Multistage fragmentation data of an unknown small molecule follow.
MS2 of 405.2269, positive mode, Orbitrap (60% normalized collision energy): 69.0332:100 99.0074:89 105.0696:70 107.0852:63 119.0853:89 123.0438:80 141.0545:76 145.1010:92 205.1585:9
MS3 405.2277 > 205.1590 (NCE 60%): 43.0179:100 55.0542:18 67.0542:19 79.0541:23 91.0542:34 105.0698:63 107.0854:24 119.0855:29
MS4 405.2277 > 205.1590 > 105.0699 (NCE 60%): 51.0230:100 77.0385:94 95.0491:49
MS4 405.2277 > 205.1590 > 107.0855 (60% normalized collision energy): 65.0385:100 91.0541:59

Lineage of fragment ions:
C23H33O6+ -(C9H12O5)-> C14H21O+ -(C6H12O)-> C8H9+
C23H33O6+ -(C9H12O5)-> C14H21O+ -(C6H10O)-> C8H11+
{"adduct": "[M+H]+", "formula": "C23H32O6", "smiles": "CC(=O)OC1CC(=O)C2(C)C3CC4=C(OC(C)CC4=O)OC3(C)CCC2C1(C)C"}
